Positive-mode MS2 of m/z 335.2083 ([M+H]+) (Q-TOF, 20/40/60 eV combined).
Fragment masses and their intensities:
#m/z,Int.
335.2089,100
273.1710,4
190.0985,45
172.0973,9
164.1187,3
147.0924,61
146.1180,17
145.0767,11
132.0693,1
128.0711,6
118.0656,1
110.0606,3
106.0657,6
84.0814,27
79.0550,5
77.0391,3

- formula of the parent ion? C17H27N4O3+
- What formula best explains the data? C17H26N4O3
- Double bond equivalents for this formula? 7
- 2D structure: Cc1ncc2c(n1)CCC(NC(=O)N1CCCC(OCCO)C1)C2
